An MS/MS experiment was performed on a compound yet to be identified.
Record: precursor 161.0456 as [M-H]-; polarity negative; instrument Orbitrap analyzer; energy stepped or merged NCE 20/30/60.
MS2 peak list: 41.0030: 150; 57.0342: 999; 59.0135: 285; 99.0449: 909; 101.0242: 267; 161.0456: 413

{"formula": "C6H10O5", "smiles": "CC(O)(CC(=O)O)CC(=O)O", "name": "Meglutol"}
